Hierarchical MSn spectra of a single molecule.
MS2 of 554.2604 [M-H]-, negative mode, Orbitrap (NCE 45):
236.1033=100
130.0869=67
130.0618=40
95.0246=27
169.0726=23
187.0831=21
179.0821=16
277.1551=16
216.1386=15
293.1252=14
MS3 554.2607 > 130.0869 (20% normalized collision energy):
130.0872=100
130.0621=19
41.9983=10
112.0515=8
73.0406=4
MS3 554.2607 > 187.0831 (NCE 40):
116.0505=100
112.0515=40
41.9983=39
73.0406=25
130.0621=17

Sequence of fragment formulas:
C28H36N5O7- -(C22H24N4O5)-> C6H12NO2-
C28H36N5O7- -(C22H25NO4)-> C6H11N4O3-
Give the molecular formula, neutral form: C28H37N5O7. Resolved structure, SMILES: C(=O)(NC(CC(C)C)C(=O)O)C(Cc1ccccc1)NC(=O)CNC(=O)CNC(=O)C(N)Cc1ccc(O)cc1. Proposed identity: Leu-enkephalin.
